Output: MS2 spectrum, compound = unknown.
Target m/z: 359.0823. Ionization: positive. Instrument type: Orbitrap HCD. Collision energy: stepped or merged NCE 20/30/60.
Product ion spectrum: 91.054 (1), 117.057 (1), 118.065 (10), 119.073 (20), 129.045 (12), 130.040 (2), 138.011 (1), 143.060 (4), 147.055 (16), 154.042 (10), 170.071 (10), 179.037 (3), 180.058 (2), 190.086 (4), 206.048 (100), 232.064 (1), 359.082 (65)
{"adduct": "[M+H]+", "formula": "C18H16Cl2N4", "smiles": "Clc1ccc(N2CCN(c3nc4ccccc4nc3Cl)CC2)cc1"}
